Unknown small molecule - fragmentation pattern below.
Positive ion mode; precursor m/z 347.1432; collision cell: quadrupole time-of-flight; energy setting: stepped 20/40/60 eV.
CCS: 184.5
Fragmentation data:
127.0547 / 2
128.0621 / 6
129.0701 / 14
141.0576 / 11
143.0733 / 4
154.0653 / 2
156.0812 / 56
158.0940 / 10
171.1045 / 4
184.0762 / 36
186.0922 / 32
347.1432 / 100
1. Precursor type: [M+H]+
2. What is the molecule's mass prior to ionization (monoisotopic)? 346.1351
3. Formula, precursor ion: C18H23N2O3S+
4. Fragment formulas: 186.0922 C12H12NO+; 184.0762 C12H10NO+; 156.0812 C11H10N+
5. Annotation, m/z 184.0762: C12H10NO+
6. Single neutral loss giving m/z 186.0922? C6H11NO2S
7. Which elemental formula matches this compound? C18H22N2O3S
8. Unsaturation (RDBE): 9
9. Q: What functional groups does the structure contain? amide, benzene ring, pyridine
10. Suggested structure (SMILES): Cc1ccc2cc(C(=O)N3CCS(=O)(=O)C(C)C3C)c(C)nc2c1
